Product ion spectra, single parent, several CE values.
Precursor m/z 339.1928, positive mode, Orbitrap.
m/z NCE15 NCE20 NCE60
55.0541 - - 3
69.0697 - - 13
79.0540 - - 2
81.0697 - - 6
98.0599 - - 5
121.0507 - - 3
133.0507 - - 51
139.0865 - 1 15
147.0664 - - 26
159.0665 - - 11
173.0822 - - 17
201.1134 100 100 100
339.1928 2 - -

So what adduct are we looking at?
[M+H]+
Write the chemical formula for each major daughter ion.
201.1134 C11H13N4+, 173.0822 C9H9N4+, 159.0665 C8H7N4+, 147.0664 C7H7N4+, 139.0865 C7H11N2O+, 133.0507 C6H5N4+, 69.0697 C5H9+
Which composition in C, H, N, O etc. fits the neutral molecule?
C18H22N6O
Assigned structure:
Cc1nc(C)c(C)c(OCC2CCN(c3nccc(C#N)n3)CC2)n1
State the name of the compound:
2-(4-{[(2,5,6-trimethylpyrimidin-4-yl)oxy]methyl}piperidin-1-yl)pyrimidine-4-carbonitrile
